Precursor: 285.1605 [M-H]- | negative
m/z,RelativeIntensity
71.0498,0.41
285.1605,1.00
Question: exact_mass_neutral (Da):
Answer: 286.1681
Question: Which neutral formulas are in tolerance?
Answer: C14H26ClF3 (+0.9 ppm), C17H22N2O2 (-1.2 ppm), C8H24FN6O2P (-1.6 ppm), C12H23ClN6 (+1.8 ppm), C12H22F4N2O (+3.3 ppm); 10 CHNOPSFCl formulas within 5 ppm
Question: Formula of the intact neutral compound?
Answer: C17H22N2O2
Question: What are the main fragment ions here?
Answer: 71.0498 C4H7O-
Question: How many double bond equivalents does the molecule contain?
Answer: 8
Question: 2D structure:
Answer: C(Cc1c[nH]c2ccccc12)C(=O)NCCOCC(=C)C
Question: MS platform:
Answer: Orbitrap ID-X
Question: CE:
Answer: NCE 20
